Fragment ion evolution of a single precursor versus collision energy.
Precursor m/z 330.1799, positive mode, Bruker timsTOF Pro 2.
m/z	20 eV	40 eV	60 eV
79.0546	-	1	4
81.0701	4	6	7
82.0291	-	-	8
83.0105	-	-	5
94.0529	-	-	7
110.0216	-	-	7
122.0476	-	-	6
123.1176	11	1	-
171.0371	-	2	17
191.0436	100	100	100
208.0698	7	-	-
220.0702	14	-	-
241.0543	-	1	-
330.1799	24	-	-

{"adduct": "[M+H]+", "formula": "C16H22F3N3O", "smiles": "CC(C)C1N(C(=O)c2cn(CC(F)(F)F)nc2C)CC12CCC2"}
